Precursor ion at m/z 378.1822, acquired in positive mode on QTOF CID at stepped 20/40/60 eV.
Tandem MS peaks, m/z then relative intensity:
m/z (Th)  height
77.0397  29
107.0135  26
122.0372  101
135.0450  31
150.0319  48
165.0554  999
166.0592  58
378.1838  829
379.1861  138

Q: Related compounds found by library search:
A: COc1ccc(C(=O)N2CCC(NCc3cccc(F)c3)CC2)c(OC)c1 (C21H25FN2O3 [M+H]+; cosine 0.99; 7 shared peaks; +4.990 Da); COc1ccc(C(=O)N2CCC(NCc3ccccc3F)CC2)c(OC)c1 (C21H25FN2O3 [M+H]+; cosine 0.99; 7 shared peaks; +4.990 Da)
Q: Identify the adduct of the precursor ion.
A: [M+H]+
Q: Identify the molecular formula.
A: C22H23N3O3
Q: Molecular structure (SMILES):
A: COc1cc(OC)ccc1C(=O)Nc1c(C)c(C2CC2)nn1-c1ccccc1
